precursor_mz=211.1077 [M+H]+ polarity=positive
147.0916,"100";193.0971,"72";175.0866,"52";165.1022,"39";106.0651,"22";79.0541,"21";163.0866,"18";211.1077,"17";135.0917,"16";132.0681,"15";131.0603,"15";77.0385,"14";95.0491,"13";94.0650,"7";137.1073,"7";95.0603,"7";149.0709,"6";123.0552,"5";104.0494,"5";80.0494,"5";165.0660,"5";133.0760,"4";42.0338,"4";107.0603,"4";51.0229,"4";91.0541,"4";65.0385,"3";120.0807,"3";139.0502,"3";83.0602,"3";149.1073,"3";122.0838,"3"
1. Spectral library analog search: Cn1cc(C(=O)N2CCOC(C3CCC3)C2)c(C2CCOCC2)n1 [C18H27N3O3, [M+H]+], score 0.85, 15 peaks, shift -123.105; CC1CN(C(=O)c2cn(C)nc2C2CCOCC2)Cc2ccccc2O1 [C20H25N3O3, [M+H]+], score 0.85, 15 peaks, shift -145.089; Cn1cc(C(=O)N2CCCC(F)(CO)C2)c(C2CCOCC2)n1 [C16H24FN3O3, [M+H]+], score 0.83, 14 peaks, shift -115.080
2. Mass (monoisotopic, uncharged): 210.1004
3. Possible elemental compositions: C10H14N2O3 (-0.1 ppm), C8H16F2N2S (+0.9 ppm), C5H15ClN6O (+4.0 ppm)
4. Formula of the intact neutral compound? C10H14N2O3
5. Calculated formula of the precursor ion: C10H15N2O3+
6. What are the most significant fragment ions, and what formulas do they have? 193.0971 C10H13N2O2+; 175.0866 C10H11N2O+; 165.1022 C9H13N2O+; 163.0866 C9H11N2O+; 147.0916 C9H11N2+; 135.0917 C8H11N2+; 132.0681 C8H8N2+; 106.0651 C7H8N+
7. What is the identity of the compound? 1-methyl-3-(oxan-4-yl)-1H-pyrazole-4-carboxylic acid
8. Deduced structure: Cn1cc(C(=O)O)c(C2CCOCC2)n1
9. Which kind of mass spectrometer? Orbitrap ID-X, MSn scans merged into one pseudo-MS2
10. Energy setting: NCE 20/30/40/60 merged
